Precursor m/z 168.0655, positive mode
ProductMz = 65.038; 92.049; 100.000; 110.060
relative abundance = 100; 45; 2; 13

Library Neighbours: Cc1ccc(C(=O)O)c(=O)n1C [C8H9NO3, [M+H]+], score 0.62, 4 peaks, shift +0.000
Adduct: [M+H]+
Candidate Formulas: C8H9NO3 (-0.1 ppm), C6H11F2NS (+1.2 ppm)
Formula: C8H9NO3
Fragments: 110.060 C6H8NO+, 92.049 C6H6N+
Smiles: COc1cc(C)cnc1C(=O)O
Instrument: Orbitrap ID-X
Collision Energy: 60% (normalized)
